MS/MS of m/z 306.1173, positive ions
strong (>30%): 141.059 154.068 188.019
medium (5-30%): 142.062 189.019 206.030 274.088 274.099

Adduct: [M+H]+
Formula: C13H20FNO4S
Fragments: 274.088 C12H17FNO3S+; 206.030 C7H9FNO3S+; 188.019 C7H7FNO2S+
Groups: methoxy; aniline nitrogen; sulfonamide; benzene ring; aryl fluoride
Smiles: COc1cc(F)ccc1NS(=O)(=O)CC(OC)C(C)C
Instrument: Bruker timsTOF Pro 2
Collision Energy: 20 eV
Ccs: 163.8
